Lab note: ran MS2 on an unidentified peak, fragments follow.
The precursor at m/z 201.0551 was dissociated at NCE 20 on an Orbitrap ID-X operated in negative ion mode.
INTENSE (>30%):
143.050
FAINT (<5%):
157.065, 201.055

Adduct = [M-H]-
Formula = C12H10O3
Smiles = O=C(O)COc1ccc2ccccc2c1
Name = 2-Naphthoxyacetic acid
